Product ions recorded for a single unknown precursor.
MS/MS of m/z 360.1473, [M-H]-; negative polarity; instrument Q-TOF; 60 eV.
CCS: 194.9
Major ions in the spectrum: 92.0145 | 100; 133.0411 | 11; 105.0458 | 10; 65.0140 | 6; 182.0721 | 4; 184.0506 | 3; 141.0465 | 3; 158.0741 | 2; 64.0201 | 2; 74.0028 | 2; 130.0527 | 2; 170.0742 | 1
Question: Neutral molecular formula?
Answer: C20H19N5O2
Question: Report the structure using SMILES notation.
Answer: CCCn1ccnc1-c1cccc(NC(=O)c2cc(-c3ccco3)[nH]n2)c1
